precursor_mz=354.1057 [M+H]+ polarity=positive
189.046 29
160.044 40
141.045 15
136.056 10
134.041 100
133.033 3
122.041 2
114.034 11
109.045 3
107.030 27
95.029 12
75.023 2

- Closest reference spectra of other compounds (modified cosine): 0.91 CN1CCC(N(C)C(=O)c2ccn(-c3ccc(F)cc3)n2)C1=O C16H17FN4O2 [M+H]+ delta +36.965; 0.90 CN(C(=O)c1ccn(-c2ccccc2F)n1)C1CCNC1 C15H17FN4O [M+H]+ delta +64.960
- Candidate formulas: C19H13F2N3O2 (+2.4 ppm), C12H21FN3O4PS (+2.8 ppm), C12H23Cl2F2NO4 (+3.4 ppm), C16H17ClF5N (+4.1 ppm); 101 CHNOPSFCl formulas within 10 ppm
- From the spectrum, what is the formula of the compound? C19H13F2N3O2
- Which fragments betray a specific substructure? 109.045 = fluorobenzyl
- Equivalents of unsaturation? 14
- SMILES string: c1cc(F)ccc1-n1ccc(=O)c(C(=O)N2CCc3cc(F)ccc32)n1
- Instrument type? Bruker timsTOF Pro 2
- Which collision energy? 60 eV
- Collision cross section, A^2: 179.8
